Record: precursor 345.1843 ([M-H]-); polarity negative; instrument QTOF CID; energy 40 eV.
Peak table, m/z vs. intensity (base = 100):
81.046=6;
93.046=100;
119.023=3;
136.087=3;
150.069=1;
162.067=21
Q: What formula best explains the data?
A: C17H23FN6O
Q: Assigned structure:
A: c1(CN2CC(F)CC2CN(C)C(=O)Nc2cccnc2)nccn1C
